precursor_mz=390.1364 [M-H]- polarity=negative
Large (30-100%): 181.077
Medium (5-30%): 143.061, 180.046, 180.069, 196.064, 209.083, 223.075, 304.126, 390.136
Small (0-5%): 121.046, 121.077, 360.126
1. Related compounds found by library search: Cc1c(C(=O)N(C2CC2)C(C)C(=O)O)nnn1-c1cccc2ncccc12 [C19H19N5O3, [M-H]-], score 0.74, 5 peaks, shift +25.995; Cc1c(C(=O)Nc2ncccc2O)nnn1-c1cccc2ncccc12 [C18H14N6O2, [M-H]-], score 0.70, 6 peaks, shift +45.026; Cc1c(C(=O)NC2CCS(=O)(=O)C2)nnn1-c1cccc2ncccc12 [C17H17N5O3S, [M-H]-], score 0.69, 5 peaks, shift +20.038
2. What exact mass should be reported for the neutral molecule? 391.1445
3. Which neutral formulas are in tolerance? C21H18FN5O2 (-2.0 ppm), C14H24F3NO8 (-4.4 ppm), C15H24Cl2FN7 (-4.5 ppm); 61 CHNOPSFCl formulas within 5 ppm
4. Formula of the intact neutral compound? C21H18FN5O2
5. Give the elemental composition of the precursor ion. C21H17FN5O2-
6. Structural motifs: amide, alcohol, benzene ring, pyridine, aryl fluoride
7. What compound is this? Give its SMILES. Cc1c(C(=O)NC(CO)c2ccc(F)cc2)nnn1-c1cccc2cnccc12
8. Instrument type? Orbitrap ID-X
9. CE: merged NCE 20/30/60
